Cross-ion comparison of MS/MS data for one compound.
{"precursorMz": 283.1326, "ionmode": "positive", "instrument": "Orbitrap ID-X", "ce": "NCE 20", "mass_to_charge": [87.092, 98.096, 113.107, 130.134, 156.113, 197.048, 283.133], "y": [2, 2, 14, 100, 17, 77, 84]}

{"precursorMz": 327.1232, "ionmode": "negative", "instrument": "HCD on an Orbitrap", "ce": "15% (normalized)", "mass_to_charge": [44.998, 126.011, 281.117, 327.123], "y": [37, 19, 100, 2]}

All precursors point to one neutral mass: 282.1253 from 283.1326 as [M+H]+, 282.1250 from 327.1232 as [M+HCOO]-.
Formula: C13H19ClN4O. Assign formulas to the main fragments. from the [M+H]+ precursor, 197.048 C9H10ClN2O+; 156.113 C7H14N3O+; 130.134 C6H16N3+; 113.107 C6H13N2+. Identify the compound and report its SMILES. O=C(NCCN1CCNCC1)Nc1ccc(Cl)cc1.
